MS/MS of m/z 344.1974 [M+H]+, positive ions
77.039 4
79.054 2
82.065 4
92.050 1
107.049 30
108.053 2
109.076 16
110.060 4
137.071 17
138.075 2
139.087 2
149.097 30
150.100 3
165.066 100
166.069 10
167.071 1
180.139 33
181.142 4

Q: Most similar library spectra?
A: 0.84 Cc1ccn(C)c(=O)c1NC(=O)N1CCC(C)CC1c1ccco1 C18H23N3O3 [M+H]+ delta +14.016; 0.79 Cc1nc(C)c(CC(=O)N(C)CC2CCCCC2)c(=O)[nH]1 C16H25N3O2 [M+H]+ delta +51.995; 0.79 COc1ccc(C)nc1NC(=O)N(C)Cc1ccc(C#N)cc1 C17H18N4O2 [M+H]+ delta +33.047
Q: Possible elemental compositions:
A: C12H25N9OS (-0.4 ppm), C19H25N3O3 (+1.5 ppm), C19H25F4N (-6.4 ppm), C17H24F3N3O (+8.7 ppm); 39 CHNOPSFCl formulas within 10 ppm
Q: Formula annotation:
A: C19H25N3O3
Q: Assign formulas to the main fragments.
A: 180.139 C11H18NO+; 165.066 C8H9N2O2+; 107.049 C7H7O+
Q: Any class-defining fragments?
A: 77.039 = phenyl
Q: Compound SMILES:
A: Cc1ccn(C)c(=O)c1NC(=O)N(C)Cc1cccc(OC(C)C)c1
Q: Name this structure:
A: 1-(1,4-dimethyl-2-oxo-1,2-dihydropyridin-3-yl)-3-methyl-3-{[3-(propan-2-yloxy)phenyl]methyl}urea
Q: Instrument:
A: Bruker timsTOF Pro 2
Q: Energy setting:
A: stepped 20/40/60 eV
Q: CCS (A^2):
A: 182.8
